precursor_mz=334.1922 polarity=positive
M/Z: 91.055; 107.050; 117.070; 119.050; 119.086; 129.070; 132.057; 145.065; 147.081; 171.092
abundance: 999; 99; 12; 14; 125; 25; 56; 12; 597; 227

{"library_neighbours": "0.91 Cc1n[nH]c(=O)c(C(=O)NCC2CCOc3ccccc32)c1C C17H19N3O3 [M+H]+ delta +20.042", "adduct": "[M+H]+", "neutral_mass": "333.1841", "formula": "C21H23N3O", "fragments": "171.092 C11H11N2+, 147.081 C10H11O+, 119.086 C9H11+, 107.050 C7H7O+, 91.055 C7H7+", "diagnostic_ions": "91.055 = benzyl/tropylium", "groups": "secondary amine; benzene ring; imidazole", "smiles": "c1ccc(Cn2ccnc2CNC2CCCOc3ccccc32)cc1", "instrument": "Bruker timsTOF Pro 2", "collision_energy": "40 eV", "ccs": "175.9"}
